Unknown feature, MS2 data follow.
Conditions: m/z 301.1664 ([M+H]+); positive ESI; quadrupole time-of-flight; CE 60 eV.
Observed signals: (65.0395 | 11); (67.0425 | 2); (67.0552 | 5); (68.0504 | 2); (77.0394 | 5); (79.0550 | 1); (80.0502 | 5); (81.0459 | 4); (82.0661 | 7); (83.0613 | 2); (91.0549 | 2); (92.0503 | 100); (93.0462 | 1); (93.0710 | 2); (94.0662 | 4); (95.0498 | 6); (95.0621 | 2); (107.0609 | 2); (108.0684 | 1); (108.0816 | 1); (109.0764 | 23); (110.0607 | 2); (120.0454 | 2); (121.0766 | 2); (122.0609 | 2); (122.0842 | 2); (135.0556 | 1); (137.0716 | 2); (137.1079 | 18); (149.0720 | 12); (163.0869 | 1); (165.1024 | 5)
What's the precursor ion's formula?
C16H21N4O2+
Fragment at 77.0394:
C6H5+
Formula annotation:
C16H20N4O2
Functional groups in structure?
amide, pyridine
Elucidated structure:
CCc1n[nH]c(=O)c(CNC(=O)c2cccc(C)n2)c1CC
